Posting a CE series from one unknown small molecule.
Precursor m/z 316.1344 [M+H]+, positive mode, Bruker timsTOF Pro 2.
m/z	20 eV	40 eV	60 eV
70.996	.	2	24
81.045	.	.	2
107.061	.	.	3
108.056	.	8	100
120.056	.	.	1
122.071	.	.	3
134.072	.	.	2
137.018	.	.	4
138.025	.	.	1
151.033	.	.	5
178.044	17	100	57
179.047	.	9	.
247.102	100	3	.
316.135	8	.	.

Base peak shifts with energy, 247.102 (C12H15N4S+) first, then 108.056 (C5H6N3+) at the top of the ramp.
1. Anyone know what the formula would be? C14H17N7S
2. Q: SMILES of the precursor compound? Cn1ccc(-c2nc(CN3CCCC3c3ncn[nH]3)cs2)n1
